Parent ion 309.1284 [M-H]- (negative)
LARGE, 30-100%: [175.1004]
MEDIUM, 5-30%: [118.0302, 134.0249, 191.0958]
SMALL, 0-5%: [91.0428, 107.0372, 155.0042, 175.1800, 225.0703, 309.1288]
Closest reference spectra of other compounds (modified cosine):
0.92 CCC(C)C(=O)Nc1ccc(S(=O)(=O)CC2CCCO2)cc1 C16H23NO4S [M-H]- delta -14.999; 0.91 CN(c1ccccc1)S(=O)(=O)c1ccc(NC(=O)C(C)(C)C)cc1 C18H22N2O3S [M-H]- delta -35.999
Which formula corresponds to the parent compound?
C15H22N2O3S
Exercise: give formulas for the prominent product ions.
175.1004 C11H13NO-, 118.0302 C7H4NO-, 91.0428 C6H5N-
Ring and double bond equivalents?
6
What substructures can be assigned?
amide, sulfonamide, benzene ring, pyrrolidine
Resolved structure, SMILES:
O=S(=O)(c1ccc(NC(=O)CC(C)C)cc1)N1CCCC1
MS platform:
Bruker timsTOF Pro 2
CE:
40 eV
CCS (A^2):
178.3
